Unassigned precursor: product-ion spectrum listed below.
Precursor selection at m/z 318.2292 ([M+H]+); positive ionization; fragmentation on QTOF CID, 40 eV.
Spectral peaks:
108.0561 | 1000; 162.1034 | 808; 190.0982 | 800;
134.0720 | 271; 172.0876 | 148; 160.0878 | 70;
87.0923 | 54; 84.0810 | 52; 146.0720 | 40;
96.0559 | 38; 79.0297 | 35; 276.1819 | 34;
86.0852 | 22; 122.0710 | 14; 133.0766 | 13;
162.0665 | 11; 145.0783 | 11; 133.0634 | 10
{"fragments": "190.0982 C10H12N3O+; 162.1034 C9H12N3+; 108.0561 C5H6N3+", "diagnostic_ions": "84.0810 = tetrahydropyridinium (piperidine type)", "formula": "C17H27N5O", "groups": "amide, tertiary amine, aniline nitrogen, piperidine, pyrrolidine", "smiles": "CC1CN(C(=O)C2CCN(c3cnccn3)CC2)CC1N(C)C", "name": "N,N,4-trimethyl-1-[1-(pyrazin-2-yl)piperidine-4-carbonyl]pyrrolidin-3-amine"}
